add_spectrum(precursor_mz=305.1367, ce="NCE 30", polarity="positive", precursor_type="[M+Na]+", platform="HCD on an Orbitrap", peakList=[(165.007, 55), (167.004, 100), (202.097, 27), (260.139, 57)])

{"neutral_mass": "282.1481", "formula": "C16H18N4O", "smiles": "CN(C)c1cccc(C(=O)Nc2nccnc2C2CC2)c1"}
